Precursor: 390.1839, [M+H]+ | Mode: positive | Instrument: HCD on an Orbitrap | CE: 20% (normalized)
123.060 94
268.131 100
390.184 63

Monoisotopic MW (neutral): 389.1764. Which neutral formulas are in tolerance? C21H20FN7 (+0.5 ppm), C17H25F2N3O5 (+1.0 ppm), C15H30F3N3OS2 (-4.2 ppm), C20H25ClFN5 (-4.2 ppm); 47 CHNOPSFCl formulas within 5 ppm. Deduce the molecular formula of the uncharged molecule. C21H20FN7. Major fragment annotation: 268.131 C13H14N7+, 123.060 C8H8F+. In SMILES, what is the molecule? CC(Nc1cc(-c2cnn(C)c2)cc(Nc2cnccn2)n1)c1ccc(F)cc1. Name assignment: ilginatinib.
